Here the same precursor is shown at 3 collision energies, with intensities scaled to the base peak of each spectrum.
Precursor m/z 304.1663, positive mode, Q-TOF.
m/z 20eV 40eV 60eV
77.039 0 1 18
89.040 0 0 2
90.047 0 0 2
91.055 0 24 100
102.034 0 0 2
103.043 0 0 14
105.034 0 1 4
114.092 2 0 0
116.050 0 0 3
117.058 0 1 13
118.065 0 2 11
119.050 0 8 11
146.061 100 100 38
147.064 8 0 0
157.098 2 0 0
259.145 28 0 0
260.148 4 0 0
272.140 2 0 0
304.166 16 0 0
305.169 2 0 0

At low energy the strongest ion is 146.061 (C9H8NO+), but at high energy 91.055 (C7H7+) outgrows it.
Question: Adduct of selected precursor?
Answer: [M+H]+
Question: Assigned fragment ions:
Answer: 259.145 C15H19N2O2+, 146.061 C9H8NO+, 119.050 C8H7O+, 118.065 C8H8N+, 117.058 C8H7N+, 103.043 C7H5N+, 91.055 C7H7+, 77.039 C6H5+
Question: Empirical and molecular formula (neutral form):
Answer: C16H21N3O3
Question: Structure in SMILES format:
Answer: C1CCN(Cc2ccc(OC)c(C#N)c2)C1(COC)C(N)=O
